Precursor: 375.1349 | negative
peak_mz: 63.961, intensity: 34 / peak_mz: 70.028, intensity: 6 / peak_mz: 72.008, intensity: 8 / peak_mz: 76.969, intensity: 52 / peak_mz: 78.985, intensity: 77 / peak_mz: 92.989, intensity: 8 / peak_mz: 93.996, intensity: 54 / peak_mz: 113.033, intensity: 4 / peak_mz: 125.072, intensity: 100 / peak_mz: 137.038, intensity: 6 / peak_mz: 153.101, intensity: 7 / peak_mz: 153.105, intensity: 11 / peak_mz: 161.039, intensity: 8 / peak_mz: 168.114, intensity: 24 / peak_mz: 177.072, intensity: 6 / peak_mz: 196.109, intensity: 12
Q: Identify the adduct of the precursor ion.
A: [M+HCOO]-
Q: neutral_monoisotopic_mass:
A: 330.1362
Q: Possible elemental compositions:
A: C13H22N4O4S (+1.6 ppm), C14H15FN8O (+4.3 ppm), C13H22F4N2OS (-6.7 ppm), C13H27FO4S2 (+9.7 ppm); 58 CHNOPSFCl formulas within 10 ppm
Q: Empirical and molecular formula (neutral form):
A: C13H22N4O4S
Q: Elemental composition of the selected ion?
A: C14H23N4O6S-
Q: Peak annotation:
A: 125.072 C6H9N2O-; 93.996 CH4NO2S-; 78.985 CH3O2S-
Q: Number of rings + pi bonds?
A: 5
Q: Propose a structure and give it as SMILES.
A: CCc1noc(C)c1NC(=O)NC1CCCN(S(C)(=O)=O)C1
Q: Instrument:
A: Bruker timsTOF Pro 2
Q: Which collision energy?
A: 60 eV
Q: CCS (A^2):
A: 196.5
